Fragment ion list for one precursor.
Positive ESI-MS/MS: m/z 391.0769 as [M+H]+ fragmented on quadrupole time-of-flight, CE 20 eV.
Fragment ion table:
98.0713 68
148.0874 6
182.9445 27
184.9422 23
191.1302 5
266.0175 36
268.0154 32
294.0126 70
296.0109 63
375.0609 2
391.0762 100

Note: [M+H]+ assumed; M = 391.0769 - 1.0073 = 390.0696 Da.
Allowing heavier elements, C17H19BrN4O2 fits at +1.2 ppm (RDBE 10).
Formulas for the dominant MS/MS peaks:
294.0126 C13H13BrNO2+, loss of C4H7N3
266.0175 C12H13BrNO+, loss of C5H7N3O
182.9445 C7H4BrO+, loss of C10H16N4O
148.0874 C8H10N3+, loss of C9H10BrNO2
98.0713 C4H8N3+, loss of C13H12BrNO2
Interpreted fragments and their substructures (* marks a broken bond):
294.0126 *C(=O)C1CCN(C(=O)c2ccc(Br)cc2)CC1
266.0175 *C1CCN(C(=O)c2ccc(Br)cc2)CC1
182.9445 *C(=O)c1ccc(Br)cc1
98.0713 *Nc1ccn(C)n1
The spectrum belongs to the C17H19BrN4O2 compound Cn1ccc(NC(=O)C2CCN(C(=O)c3ccc(Br)cc3)CC2)n1.
